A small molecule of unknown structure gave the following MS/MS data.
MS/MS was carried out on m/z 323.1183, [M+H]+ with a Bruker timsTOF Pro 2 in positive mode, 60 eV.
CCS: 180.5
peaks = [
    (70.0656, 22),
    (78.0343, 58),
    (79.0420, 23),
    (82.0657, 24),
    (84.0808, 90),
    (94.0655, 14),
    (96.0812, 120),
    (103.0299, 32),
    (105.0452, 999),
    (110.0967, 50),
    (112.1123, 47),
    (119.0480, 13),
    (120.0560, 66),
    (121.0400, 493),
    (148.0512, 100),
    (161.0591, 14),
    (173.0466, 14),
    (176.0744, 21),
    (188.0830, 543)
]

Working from [M+H]+: M = 323.1183 - 1.0073 = 322.1110 Da.
Accurate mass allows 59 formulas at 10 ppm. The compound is C14H18N4O3S (+3.3 ppm, 8 rings plus double bonds).
Fragment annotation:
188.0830 C10H10N3O+, loss of C4H9NO2S
148.0512 C7H6N3O+, loss of C7H13NO2S
121.0400 C6H5N2O+, loss of C8H14N2O2S
105.0452 C6H5N2+, loss of C8H14N2O3S
96.0812 C6H10N+, loss of C8H9N3O3S
Substructure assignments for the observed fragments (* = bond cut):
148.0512 *c1nc(-c2ccncc2)no1
121.0400 *c1noc(C(*)C(C)C)n1
Answer: C14H18N4O3S, CC(C)C(c1nc(-c2ccncc2)no1)N1CCCS1(=O)=O
